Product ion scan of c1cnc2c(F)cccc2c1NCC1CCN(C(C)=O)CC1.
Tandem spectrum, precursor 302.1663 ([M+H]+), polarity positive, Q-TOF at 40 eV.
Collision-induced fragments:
- strong (over 30%): 98.097 [C6H12N+]
- medium (5 to 30%): 163.067 [C9H8FN2+] 175.067 [C10H8FN2+] 302.167 [C17H21FN3O+]
- weak (up to 5%): 140.107 [C8H14NO+]
Ion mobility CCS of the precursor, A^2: 171.5
